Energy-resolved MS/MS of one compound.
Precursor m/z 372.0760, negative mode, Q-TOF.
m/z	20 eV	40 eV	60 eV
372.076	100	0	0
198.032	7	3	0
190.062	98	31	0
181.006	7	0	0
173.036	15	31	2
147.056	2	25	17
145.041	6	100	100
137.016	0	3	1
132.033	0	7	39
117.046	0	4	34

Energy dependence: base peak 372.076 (C18H15ClN3O4-) at low CE -> 145.041 (C8H5N2O-) at high CE.
- Precursor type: [M-H]-
- Peak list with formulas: 190.062 C9H8N3O2-, 173.036 C9H5N2O2-, 147.056 C8H7N2O-, 145.041 C8H5N2O-, 117.046 C7H5N2-
- Empirical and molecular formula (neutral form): C18H16ClN3O4
- Canonical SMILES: O=C(O)CC(NC(=O)Cn1c(=O)[nH]c2ccccc21)c1cccc(Cl)c1
